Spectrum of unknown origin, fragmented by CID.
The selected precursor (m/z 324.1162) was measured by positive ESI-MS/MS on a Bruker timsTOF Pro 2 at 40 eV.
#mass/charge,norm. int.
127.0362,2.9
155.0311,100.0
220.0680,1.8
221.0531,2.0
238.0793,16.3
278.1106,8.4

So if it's [M+H]+, the molecule itself is 324.1162 - 1.0073 = 323.1089 Da.
Elemental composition C15H15F2N3O3 (+2.4 ppm, RDBE 9), picked from 55 formulas within 10 ppm.
Candidate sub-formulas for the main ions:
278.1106 C14H14F2N3O+, loss of formic acid (or H2O + CO) (CH2O2)
238.0793 C11H10F2N3O+, loss of C4H6O2
155.0311 C8H5F2O+, loss of C7H11N3O2
Parts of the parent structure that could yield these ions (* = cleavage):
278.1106 *C(C)(C)n1cc(NC(=O)c2cc(F)c(C)cc2F)cn1
238.0793 *n1cc(NC(=O)c2cc(F)c(C)cc2F)cn1
155.0311 *C(=O)c1cc(F)c(C)cc1F
Which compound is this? 2-[4-(2,5-difluoro-4-methylbenzamido)-1H-pyrazol-1-yl]-2-methylpropanoic acid, C15H15F2N3O3, SMILES Cc1cc(F)c(C(=O)Nc2cnn(C(C)(C)C(=O)O)c2)cc1F.
